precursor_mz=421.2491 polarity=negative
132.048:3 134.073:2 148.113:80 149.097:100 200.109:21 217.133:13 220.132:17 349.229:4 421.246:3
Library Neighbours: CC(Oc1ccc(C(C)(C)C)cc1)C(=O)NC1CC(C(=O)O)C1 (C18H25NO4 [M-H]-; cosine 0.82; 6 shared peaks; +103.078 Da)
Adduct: [M-H]-
Neutral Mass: 422.2569
Candidate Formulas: C26H34N2O3 (-1.3 ppm), C19H34N8OS (-3.0 ppm), C21H37F3N2OS (-3.5 ppm), C20H40Cl2N4O (-3.6 ppm); 58 CHNOPSFCl formulas within 10 ppm
Formula: C26H34N2O3
Smiles: C1CC(C(=O)NCc2ccccc2)CCN1C(=O)C(C)Oc1cccc(C(C)(C)C)c1
Instrument: Bruker timsTOF Pro 2
Collision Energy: 40 eV
Ccs: 213.2
